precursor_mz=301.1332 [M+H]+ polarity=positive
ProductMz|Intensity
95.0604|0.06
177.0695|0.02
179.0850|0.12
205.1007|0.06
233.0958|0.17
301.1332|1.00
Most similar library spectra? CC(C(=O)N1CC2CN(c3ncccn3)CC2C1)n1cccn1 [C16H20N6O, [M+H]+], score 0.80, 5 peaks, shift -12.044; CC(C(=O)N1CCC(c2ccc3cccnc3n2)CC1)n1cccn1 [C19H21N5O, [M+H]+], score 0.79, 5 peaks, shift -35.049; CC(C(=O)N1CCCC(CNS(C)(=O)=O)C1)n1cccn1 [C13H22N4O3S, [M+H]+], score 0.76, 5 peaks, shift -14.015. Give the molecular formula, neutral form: C12H20N4O3S. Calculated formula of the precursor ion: C12H21N4O3S+. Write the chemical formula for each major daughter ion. 233.0958 C9H17N2O3S+, 205.1007 C8H17N2O2S+, 179.0850 C6H15N2O2S+, 95.0604 C5H7N2+. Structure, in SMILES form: CC(C(=O)N1CCCN(S(C)(=O)=O)CC1)n1cccn1. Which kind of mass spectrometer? Orbitrap ID-X. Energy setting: NCE 20.
